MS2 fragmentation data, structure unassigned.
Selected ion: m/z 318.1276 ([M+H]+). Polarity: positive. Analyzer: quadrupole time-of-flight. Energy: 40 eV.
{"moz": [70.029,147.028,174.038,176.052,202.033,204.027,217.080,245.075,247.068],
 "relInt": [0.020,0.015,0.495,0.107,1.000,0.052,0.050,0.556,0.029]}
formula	C16H19N3O2S
smiles	CCNC(=O)C(C)NC(=O)c1ccc(-c2nc(C)cs2)cc1
